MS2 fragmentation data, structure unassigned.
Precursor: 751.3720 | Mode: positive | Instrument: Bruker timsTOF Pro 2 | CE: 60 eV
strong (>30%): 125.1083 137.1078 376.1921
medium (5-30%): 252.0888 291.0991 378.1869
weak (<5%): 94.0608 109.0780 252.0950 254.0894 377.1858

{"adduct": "[2M+H]+", "neutral_mass": "375.1826", "precursor_ion": "C38H53Cl2N10O2+", "fragments": "252.0888 C13H10N5O+; 137.1078 C8H13N2+; 125.1083 C7H13N2+", "formula": "C19H26ClN5O", "rdbe": "9", "groups": "amide; pyridine; piperidine; pyrazole; aryl chloride", "smiles": "CCn1nc(C)c(CNc2ncc(C(=O)N3CCCCC3)cc2Cl)c1C"}
